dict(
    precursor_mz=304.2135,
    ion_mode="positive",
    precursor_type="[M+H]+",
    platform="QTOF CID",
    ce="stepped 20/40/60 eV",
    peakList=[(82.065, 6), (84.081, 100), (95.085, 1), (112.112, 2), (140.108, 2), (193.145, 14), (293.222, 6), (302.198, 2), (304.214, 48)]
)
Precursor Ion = C16H26N5O+
Formula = C16H25N5O
Rdbe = 7
Groups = amide; tertiary amine; piperidine; pyrrolidine
Smiles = CN1CCCC1C(=O)N1CCC(c2nnc3n2CCC3)CC1
Name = 1-(1-methylpyrrolidine-2-carbonyl)-4-{5H,6H,7H-pyrrolo[2,1-c][1,2,4]triazol-3-yl}piperidine
